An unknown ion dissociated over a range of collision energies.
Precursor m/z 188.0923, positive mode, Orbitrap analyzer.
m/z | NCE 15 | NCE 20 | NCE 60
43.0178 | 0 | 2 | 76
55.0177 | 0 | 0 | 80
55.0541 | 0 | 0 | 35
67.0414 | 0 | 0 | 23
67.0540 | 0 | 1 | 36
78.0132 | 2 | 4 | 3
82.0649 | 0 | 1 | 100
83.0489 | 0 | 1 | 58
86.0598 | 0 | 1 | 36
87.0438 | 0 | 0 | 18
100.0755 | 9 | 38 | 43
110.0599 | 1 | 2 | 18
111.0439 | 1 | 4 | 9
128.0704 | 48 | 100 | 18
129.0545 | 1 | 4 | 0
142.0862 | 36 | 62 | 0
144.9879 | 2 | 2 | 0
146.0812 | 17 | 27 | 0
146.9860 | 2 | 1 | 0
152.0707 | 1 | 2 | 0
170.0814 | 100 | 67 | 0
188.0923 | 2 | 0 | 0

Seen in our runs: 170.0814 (C8H12NO3+) tops the low-energy scan, 82.0649 (C5H8N+) tops the high-energy scan.
Fragmented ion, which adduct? [M+H]+
Peak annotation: 170.0814 C8H12NO3+; 146.0812 C6H12NO3+; 142.0862 C7H12NO2+; 128.0704 C6H10NO2+; 110.0599 C6H8NO+; 100.0755 C5H10NO+; 87.0438 C4H7O2+; 86.0598 C4H8NO+
Provide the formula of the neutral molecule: C8H13NO4
Best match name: Alaremycin 2
Structure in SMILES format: CC(=O)NC(C)C(=O)CCC(=O)O
